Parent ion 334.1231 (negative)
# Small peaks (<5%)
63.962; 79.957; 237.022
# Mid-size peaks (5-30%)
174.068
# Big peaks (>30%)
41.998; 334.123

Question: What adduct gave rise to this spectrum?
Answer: [M-H]-
Question: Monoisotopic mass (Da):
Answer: 335.1304
Question: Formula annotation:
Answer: C16H21N3O3S
Question: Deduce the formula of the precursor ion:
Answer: C16H20N3O3S-
Question: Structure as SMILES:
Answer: Cn1cnc2cc(C(=O)NS(=O)(=O)CC3CCCCC3)ccc21
Question: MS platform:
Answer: Orbitrap ID-X
Question: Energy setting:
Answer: NCE 45
